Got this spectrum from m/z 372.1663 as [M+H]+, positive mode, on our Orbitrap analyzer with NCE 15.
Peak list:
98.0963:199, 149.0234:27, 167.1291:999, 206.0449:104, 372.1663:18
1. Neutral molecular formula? C18H21N5O4
2. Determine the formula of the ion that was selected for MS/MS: C18H22N5O4+
3. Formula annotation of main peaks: 206.0449 C10H8NO4+; 167.1291 C8H15N4+; 98.0963 C6H12N+
4. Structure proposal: O=C(NCC(=O)N1CCC(Cn2ccnn2)CC1)c1ccc2c(c1)OCO2
